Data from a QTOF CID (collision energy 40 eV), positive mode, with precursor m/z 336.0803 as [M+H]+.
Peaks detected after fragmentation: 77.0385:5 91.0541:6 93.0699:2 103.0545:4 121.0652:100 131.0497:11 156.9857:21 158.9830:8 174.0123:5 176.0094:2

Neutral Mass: 335.0724
Candidate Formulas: C10H9N9O5 (+1.1 ppm), C11H13N9S2 (-1.5 ppm), C17H15ClFNO3 (+1.7 ppm), C16H18NO3PS (-4.4 ppm), C19H14NO3P (+5.7 ppm); 89 CHNOPSFCl formulas within 10 ppm
Formula: C17H15ClFNO3
Diagnostic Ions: 91.0541 = benzyl/tropylium, 77.0385 = phenyl
Smiles: Fc1ccc(Cl)cc1C(=O)NC(CC(=O)OC)c1ccccc1
Name: methyl 3-[(5-chloro-2-fluorophenyl)formamido]-3-phenylpropanoate
